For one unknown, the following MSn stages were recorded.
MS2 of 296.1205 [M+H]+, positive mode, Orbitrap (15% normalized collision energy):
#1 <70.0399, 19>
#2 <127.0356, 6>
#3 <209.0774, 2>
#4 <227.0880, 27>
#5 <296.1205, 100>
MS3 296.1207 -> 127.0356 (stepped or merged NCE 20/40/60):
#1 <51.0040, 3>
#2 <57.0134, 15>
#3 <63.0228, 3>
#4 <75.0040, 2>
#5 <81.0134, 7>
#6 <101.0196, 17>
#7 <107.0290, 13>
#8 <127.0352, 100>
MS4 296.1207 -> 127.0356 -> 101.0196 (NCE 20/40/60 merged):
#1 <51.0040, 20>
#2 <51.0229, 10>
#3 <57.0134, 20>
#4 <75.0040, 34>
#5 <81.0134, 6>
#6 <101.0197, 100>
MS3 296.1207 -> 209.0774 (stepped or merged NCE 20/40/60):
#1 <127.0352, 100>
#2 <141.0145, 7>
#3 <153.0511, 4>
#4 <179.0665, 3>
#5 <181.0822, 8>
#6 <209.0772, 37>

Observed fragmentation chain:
C14H16F2N3O2+ -(C7H11N3O2)-> C7H5F2+ -(C2H2)-> C5H3F2+
C14H16F2N3O2+ -(C2H5N3O)-> C12H11F2O+
Molecular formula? C14H15F2N3O2
Structure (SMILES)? c1ncn(CC2(c3ccc(F)cc3F)CC(CO)CO2)n1
